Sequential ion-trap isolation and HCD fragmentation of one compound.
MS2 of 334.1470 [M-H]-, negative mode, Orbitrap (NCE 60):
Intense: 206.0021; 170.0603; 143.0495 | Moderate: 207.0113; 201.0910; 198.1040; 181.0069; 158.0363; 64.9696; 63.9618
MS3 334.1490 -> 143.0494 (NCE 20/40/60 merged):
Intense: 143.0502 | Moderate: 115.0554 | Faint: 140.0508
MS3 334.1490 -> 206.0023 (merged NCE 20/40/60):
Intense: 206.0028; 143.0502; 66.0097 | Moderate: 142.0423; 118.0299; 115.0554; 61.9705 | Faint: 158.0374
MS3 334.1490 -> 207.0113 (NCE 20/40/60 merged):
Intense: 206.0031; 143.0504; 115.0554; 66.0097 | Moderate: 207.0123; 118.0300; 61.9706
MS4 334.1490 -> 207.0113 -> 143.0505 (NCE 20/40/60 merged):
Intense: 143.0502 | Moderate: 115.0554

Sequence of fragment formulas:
C18H24NO3S- -(C8H17NO2S)-> C10H7O-
C18H24NO3S- -(C8H17N)-> C10H7O3S- -(O2S)-> C10H7O-
Formula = C18H25NO3S
Smiles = CCCCOc1ccc2cc(S(=O)(=O)NCC(C)C)ccc2c1
